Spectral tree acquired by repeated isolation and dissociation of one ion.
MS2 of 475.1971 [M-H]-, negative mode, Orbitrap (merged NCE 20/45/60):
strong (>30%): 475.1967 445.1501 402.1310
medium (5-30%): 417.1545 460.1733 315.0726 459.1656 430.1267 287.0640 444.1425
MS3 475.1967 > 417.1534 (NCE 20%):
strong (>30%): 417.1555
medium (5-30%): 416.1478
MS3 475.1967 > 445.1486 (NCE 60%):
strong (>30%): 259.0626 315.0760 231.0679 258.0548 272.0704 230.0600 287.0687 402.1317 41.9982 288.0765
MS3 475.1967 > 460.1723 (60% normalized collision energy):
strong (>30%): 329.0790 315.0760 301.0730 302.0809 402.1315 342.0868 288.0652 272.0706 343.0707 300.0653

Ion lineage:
C26H27N4O5- -(C2H6)-> C24H21N4O5-
C26H27N4O5- -(CH3)-> C25H24N4O5-
FORMULA	C26H28N4O5
CLASS	Pyridines and derivatives / Phenylpyridines
SMILES	COCCCNC(=O)c1cc(-c2ccc(OC)c(OC)c2)nc2n[nH]c(-c3ccc(OC)cc3)c12
